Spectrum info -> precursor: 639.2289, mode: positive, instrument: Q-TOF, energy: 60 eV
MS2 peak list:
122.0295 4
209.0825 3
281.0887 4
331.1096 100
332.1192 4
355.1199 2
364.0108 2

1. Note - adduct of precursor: [2M+Na]+
2. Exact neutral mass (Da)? 308.1195
3. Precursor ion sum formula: C30H40N4NaO6S2+
4. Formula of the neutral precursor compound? C15H20N2O3S
5. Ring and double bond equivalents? 7
6. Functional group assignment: amide, sulfonamide, benzene ring, alkyne
7. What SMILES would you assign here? C#Cc1cccc(N(C(=O)CN(C)S(C)(=O)=O)C(C)C)c1
